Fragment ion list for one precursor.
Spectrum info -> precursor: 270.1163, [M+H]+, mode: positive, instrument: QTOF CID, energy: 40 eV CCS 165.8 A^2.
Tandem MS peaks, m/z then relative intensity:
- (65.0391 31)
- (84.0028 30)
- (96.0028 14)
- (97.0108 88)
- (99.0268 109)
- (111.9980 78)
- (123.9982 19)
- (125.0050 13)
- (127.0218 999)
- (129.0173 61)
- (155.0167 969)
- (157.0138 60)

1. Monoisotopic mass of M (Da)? 269.1086
2. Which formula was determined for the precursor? C13H20NO3S+
3. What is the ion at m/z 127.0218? C6H7OS+
4. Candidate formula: C13H19NO3S
5. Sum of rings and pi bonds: 5
6. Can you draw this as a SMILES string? C1(O)CCCCC1NCc1ccc(C(=O)OC)s1
